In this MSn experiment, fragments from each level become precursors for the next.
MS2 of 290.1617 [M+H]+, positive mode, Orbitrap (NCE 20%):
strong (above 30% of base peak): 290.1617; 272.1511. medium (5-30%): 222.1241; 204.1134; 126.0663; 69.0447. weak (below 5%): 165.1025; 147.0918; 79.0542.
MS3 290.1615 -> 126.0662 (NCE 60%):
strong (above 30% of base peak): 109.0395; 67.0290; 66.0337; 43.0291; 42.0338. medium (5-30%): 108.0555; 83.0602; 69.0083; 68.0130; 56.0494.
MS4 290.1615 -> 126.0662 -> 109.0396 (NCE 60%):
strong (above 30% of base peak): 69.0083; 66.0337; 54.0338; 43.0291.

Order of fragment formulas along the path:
C14H20N5O2+ -(C9H12N2O)-> C5H8N3O+ -(H3N)-> C5H5N2O+
Q: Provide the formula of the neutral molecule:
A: C14H19N5O2
Q: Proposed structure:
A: OC1CC(Cn2cccn2)CC1Nc1nc(C)cc(=O)[nH]1
Q: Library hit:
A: rac-2-{[(1R,2R)-2-hydroxy-4-[(1H-pyrazol-1-yl)methyl]cyclopentyl]amino}-6-methylpyrimidin-4-ol
